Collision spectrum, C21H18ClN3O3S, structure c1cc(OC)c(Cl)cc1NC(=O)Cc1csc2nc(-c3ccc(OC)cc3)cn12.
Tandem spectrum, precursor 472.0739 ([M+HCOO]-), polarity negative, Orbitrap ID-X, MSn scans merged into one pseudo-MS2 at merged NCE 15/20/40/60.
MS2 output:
big peaks [> 30 %]	189.0126 / 204.0359 / 118.0299 / 243.0594 / 426.0677
mid-size peaks [5–30 %]	162.0019
small peaks [≤ 5 %]	167.9855 / 228.0360
